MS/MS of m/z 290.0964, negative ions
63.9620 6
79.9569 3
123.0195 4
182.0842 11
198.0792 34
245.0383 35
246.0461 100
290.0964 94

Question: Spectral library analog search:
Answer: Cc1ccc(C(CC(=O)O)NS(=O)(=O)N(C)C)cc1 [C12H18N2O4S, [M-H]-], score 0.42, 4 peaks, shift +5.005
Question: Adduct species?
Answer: [M-H]-
Question: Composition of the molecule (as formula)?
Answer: C14H17N3O2S
Question: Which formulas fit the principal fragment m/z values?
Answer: 246.0461 C12H10N2O2S-, 245.0383 C12H9N2O2S-, 182.0842 C12H10N2-, 63.9620 O2S-
Question: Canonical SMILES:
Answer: c1cc(NCc2ccccc2)ncc1S(=O)(=O)N(C)C
Question: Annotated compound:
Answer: 6-(benzylamino)-N,N-dimethylpyridine-3-sulfonamide
Question: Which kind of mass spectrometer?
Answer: Orbitrap ID-X
Question: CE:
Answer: 30% (normalized)
